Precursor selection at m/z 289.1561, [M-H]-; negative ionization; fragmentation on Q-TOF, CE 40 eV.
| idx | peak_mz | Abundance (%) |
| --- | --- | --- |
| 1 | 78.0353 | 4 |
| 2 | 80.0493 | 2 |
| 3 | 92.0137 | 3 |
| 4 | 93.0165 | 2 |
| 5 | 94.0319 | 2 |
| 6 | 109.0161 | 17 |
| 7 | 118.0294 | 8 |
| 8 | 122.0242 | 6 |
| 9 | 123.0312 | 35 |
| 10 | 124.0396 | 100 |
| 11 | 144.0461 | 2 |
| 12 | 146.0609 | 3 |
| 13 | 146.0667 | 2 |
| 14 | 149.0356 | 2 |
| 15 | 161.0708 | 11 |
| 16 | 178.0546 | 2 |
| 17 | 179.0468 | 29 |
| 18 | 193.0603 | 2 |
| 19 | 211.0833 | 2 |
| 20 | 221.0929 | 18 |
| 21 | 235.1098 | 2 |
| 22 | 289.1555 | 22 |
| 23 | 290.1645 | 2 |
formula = C16H22N2O3
groups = ester; amide; methoxy
smiles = c1(C(=O)N(CCC2CC2)CC2CC2)ccc(C(=O)OC)[nH]1
